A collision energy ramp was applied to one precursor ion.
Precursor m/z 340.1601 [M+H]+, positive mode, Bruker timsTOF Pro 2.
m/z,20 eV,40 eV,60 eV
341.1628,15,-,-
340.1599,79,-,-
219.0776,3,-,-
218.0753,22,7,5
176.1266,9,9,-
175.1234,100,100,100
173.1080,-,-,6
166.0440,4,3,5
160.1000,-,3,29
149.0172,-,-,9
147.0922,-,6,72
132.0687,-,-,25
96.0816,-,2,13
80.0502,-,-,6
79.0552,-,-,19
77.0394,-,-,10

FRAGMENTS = 218.0753 C11H12N3S+, 175.1234 C11H15N2+, 160.1000 C10H12N2+, 147.0922 C9H11N2+, 132.0687 C8H8N2+
FORMULA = C18H21N5S
SMILES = Cc1csc2ncnc(N3CCCC3c3nc4c([nH]3)CCCC4)c12
